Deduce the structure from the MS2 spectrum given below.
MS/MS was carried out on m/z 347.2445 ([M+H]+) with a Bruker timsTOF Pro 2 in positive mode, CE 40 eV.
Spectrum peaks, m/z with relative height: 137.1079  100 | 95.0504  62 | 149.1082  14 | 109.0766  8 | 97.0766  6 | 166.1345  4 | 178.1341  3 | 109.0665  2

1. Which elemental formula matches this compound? C19H30N4O2
2. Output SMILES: Cc1ccc(C(CNCc2cn(C)nc2C(C)C)N2CCOCC2)o1
